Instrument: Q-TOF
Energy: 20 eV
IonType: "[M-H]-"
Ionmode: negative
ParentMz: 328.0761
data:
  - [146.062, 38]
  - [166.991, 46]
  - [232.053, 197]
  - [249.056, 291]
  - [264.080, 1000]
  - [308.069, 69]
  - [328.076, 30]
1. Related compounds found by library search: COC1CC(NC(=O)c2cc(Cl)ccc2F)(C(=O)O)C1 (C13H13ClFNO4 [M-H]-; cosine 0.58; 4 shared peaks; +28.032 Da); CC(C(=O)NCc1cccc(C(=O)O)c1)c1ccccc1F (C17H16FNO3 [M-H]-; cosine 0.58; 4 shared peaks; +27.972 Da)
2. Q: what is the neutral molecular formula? C15H17ClFNO4
3. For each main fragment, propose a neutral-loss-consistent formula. 264.080 C14H15ClNO2-, 249.056 C13H10FO4-, 232.053 C13H11ClNO-
4. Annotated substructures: carboxylic acid; amide; methoxy; benzene ring; pyrrolidine; aryl chloride
5. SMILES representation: COc1ccc(Cl)cc1CC(=O)N1CCC(CF)(C(=O)O)C1
